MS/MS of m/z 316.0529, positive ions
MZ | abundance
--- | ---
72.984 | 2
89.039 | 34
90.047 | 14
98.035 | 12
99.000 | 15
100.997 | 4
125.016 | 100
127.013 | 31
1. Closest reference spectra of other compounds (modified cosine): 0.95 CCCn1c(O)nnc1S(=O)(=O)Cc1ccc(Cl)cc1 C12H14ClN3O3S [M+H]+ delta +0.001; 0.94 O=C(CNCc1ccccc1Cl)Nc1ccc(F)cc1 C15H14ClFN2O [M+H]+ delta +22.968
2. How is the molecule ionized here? [M+H]+
3. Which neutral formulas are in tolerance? C15H7F2N3O3 (+0.2 ppm), C10H13N5O3S2 (-1.1 ppm), C12H14ClN3O3S (+3.8 ppm), C10H11ClFN7S (-4.1 ppm), C9H12ClF2N3O5 (+7.2 ppm); 73 CHNOPSFCl formulas within 10 ppm
4. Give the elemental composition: C12H14ClN3O3S
5. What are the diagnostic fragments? 125.016 = chlorobenzyl
6. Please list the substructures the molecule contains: sulfone, benzene ring, aryl chloride
7. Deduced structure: CCCn1c(O)nnc1S(=O)(=O)Cc1cccc(Cl)c1
8. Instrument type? Bruker timsTOF Pro 2
9. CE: 60 eV
10. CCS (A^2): 162.8
